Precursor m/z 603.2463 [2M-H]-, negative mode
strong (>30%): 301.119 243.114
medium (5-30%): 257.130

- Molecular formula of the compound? C16H18N2O4
- Key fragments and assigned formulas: 301.119 C16H17N2O4-, 257.130 C15H17N2O2-, 243.114 C14H15N2O2-
- Candidate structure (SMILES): Cn1c(C)ccc1C(=O)NCc1cccc(OCC(=O)O)c1
- Title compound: 2-(3-{[(1,5-dimethyl-1H-pyrrol-2-yl)formamido]methyl}phenoxy)acetic acid
- MS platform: Bruker timsTOF Pro 2
- CE: 40 eV
- CCS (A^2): 234.8
